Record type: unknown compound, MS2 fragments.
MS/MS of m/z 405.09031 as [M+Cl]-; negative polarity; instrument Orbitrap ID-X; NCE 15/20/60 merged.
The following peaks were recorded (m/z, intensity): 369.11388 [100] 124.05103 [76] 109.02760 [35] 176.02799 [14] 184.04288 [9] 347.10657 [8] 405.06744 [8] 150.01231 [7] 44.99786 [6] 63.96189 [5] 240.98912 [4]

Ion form [M+Cl]-; neutral M computed as 405.09031 - 34.9694 = 370.1209.
Of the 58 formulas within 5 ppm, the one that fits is C17H18N6O2S (-0.8 ppm, RDBE 12).
Proposed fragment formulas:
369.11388 C17H17N6O2S-, loss of hydrogen chloride (ClH)
124.05103 C5H6N3O-, loss of C12H12ClN3OS
Assign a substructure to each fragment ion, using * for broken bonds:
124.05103 *Nc1cc(OC)ncn1
Solution: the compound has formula C17H18N6O2S and SMILES c1cc2c(N3CCCC(C(=O)Nc4cc(OC)ncn4)C3)ncnc2s1.
